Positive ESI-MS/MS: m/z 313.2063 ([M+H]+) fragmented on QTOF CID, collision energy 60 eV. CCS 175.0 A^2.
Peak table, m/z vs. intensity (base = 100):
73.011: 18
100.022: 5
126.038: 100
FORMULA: C15H28N4OS
SMILES: CCC(CC)(CNC(=O)NC(C)c1nc(C)cs1)N(C)C
